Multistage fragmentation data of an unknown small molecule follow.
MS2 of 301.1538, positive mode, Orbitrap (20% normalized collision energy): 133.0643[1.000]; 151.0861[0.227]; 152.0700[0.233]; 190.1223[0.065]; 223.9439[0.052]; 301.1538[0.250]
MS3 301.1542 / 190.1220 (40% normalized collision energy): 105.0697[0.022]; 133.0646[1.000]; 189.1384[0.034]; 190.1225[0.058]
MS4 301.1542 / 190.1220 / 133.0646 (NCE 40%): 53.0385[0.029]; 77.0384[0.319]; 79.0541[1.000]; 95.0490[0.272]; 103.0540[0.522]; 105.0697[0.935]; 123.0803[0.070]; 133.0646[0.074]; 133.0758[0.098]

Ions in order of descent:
C17H21N2O3+, minus C5H5NO2 gives C12H16NO+, minus C3H7N gives C9H9O+
adduct	[M+H]+
formula	C17H20N2O3
name	N-{3-[(3,4-dimethylbenzoyl)amino]propyl}-2-furamide
smiles	Cc1cc(C(=O)NCCCNC(=O)c2ccco2)ccc1C
